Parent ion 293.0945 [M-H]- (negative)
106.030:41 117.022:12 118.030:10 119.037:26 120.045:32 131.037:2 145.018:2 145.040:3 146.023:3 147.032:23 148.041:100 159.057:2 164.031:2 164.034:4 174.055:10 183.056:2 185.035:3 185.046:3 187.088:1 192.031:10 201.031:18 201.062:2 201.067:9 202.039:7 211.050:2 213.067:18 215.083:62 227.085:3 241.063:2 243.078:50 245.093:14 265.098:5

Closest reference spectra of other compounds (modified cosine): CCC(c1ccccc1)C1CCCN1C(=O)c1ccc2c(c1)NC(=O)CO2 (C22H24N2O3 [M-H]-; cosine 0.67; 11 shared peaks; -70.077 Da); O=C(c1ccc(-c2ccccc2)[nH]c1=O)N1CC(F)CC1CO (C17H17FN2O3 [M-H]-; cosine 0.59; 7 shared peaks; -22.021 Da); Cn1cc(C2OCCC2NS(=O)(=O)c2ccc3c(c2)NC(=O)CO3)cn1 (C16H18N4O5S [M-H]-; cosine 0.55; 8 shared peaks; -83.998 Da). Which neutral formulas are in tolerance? C6H17ClF2N6O3 (-0.3 ppm), C14H15FN2O4 (+0.7 ppm), C8H19N6O2PS (-3.4 ppm), C17H14F4 (-4.7 ppm), C15H16F2N2S (+5.3 ppm); 38 CHNOPSFCl formulas within 10 ppm. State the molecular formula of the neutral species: C14H15FN2O4. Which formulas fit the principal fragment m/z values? 243.078 C13H11N2O3-, 215.083 C12H11N2O2-, 213.067 C12H9N2O2-, 148.041 C8H6NO2-, 147.032 C8H5NO2-, 120.045 C7H6NO-, 119.037 C7H5NO-, 106.030 C6H4NO-. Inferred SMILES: C1C(F)CC(CO)N1C(=O)c1ccc2c(c1)NC(=O)CO2. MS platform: Bruker timsTOF Pro 2. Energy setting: 40 eV. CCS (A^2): 170.6.
